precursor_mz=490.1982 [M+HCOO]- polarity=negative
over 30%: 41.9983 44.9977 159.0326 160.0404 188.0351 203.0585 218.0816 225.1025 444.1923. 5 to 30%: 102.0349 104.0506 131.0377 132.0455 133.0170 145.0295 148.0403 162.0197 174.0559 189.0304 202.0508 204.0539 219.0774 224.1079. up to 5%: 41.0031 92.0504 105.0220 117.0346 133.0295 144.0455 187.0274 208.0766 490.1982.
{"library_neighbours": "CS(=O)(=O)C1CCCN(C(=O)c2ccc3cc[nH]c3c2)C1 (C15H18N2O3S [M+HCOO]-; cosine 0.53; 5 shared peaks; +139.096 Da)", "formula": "C26H27N3O4", "fragments": "444.1923 C26H26N3O4-; 225.1025 C14H13N2O-; 218.0816 C12H12NO3-; 203.0585 C11H9NO3-; 160.0404 C9H6NO2-; 159.0326 C9H5NO2-; 132.0455 C8H6NO-; 41.9983 CNO-", "diagnostic_ions": "41.9983 = cyanate", "smiles": "COc1ccc(N2CC(NC(=O)NC(c3ccccc3)c3ccccc3)CC2=O)cc1OC", "instrument": "Orbitrap ID-X, MSn scans merged into one pseudo-MS2", "collision_energy": "stepped or merged NCE 15/20/40/60"}
